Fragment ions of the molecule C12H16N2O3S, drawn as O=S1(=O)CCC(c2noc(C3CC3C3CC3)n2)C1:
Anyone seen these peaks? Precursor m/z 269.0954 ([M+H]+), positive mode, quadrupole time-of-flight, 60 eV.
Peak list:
77.039/61
78.035/5
79.054/100 (C6H7+)
80.048/7
81.044/6 (C4H5N2+)
81.070/36 (C6H9+)
83.037/15
91.055/4
93.058/5
96.045/6
130.064/5
146.098/5
CCS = 162.4
